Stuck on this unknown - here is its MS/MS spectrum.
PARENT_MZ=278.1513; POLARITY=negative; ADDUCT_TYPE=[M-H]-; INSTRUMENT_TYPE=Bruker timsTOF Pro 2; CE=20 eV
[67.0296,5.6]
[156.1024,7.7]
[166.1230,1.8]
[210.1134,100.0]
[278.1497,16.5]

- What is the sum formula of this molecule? C14H21N3O3
- Tentative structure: O=C(O)CCC1CCCN(C(=O)CCn2ccnc2)C1
